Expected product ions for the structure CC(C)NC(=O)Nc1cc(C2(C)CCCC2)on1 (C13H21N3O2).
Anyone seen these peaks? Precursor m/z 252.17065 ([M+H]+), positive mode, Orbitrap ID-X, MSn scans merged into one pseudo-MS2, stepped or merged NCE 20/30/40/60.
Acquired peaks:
0-5%	57.04466, 67.05407, 79.05408, 95.08541
5-30%	83.08540, 193.09713, 210.12382, 252.17069
30-100%	55.05415, 167.11794
